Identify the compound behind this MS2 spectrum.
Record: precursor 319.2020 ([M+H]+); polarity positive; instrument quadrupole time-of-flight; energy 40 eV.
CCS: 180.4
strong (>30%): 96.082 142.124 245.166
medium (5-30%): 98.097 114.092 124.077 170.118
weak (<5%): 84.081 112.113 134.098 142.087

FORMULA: C18H26N2O3
SMILES: CCOC(=O)C1(C)CCCN1CC(=O)Nc1cc(C)cc(C)c1
